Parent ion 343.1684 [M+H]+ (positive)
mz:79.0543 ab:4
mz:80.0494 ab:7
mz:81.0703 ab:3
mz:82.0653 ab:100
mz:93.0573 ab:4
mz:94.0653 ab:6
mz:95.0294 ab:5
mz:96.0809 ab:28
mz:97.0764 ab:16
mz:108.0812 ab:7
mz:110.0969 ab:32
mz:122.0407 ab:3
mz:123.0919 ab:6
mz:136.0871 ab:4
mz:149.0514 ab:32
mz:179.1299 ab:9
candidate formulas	C16H26N2O4S (-0.6 ppm), C17H19FN6O (+2.0 ppm), C15H24FN4O2P (-2.8 ppm); 55 CHNOPSFCl formulas within 10 ppm
formula	C17H19FN6O
fragments	149.0514 C8H6FN2+, 110.0969 C7H12N+, 96.0809 C6H10N+, 82.0653 C5H8N+, 80.0494 C5H6N+
smiles	Fc1ccccc1-c1noc(CN2CCCC(Cn3ccnn3)C2)n1
name	1-{[3-(2-fluorophenyl)-1,2,4-oxadiazol-5-yl]methyl}-3-[(1H-1,2,3-triazol-1-yl)methyl]piperidine
instrument	Bruker timsTOF Pro 2
collision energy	60 eV
ccs	179.0
